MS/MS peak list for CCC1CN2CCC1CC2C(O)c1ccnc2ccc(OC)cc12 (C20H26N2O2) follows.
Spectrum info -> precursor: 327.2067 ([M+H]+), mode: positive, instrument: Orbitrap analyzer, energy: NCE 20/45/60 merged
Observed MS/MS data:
55.054|17% = C4H7+
82.065|2% = C5H8N+
110.096|3% = C7H12N+
160.075|7% = C10H10NO+
172.075|8% = C11H10NO+
184.075|6% = C12H10NO+
186.091|7% = C12H12NO+
198.091|4% = C13H12NO+
227.118|3% = C14H15N2O+
253.133|2% = C16H17N2O+
309.196|10% = C20H25N2O+
327.207|100% = C20H27N2O2+
